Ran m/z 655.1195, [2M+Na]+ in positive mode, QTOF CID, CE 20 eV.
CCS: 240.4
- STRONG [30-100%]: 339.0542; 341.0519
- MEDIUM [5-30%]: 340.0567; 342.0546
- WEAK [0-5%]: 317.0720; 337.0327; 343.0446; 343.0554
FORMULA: C13H17ClN2O3S
